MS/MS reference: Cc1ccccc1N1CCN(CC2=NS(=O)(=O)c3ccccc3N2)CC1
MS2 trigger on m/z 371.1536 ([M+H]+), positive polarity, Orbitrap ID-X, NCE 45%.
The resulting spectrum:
w [up to 5%]: [118.0650 [C8H8N+],183.1046]
m [5 to 30%]: [97.0757 [C5H9N2+],132.0807 [C9H10N+],174.1151 [C11H14N2+],182.0964,190.0493,190.0649]
s [over 30%]: [70.0648 [C4H8N+],146.0962 [C10H12N+],189.1386 [C12H17N2+],197.1074 [C13H13N2+]]
